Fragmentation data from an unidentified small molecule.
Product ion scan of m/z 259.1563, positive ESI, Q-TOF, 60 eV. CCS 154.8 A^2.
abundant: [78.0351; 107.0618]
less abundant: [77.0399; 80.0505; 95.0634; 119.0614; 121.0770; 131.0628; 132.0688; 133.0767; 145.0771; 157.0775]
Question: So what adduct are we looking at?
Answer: [M+H]+
Question: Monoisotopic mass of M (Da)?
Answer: 258.1481
Question: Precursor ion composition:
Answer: C14H19N4O+
Question: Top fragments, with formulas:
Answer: 121.0770 C7H9N2+, 107.0618 C6H7N2+, 78.0351 C5H4N+
Question: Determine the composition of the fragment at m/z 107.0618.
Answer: C6H7N2+
Question: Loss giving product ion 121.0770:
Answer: C7H10N2O
Question: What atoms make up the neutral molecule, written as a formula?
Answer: C14H18N4O
Question: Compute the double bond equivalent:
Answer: 8
Question: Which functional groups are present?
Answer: aniline nitrogen; pyridine; piperidine
Question: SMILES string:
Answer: Cc1nc(CC2CCCN(c3ccccn3)C2)no1
